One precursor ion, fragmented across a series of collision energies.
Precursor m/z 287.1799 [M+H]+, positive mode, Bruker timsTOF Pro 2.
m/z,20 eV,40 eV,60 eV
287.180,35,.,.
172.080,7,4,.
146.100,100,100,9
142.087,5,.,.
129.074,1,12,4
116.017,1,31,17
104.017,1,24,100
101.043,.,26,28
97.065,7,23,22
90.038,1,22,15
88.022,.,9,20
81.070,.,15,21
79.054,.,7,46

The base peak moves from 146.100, C7H16NS+, at the lowest energy to 104.017, C3H6NOS+, at the highest.
Major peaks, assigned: 146.100 C7H16NS+, 129.074 C7H13S+, 116.017 C4H6NOS+, 104.017 C3H6NOS+, 101.043 C5H9S+, 97.065 C6H9O+, 90.038 C3H8NS+, 88.022 C3H6NS+
What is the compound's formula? C14H26N2O2S
Structure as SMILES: C1CCOC1CCNC(=O)N1CCSC(C(C)C)C1
